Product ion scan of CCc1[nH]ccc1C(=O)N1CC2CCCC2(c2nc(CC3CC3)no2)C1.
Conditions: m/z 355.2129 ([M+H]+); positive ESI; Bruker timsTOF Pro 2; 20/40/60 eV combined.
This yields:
122.061 100
94.065 9
355.213 5
107.037 5
234.160 4
79.042 3
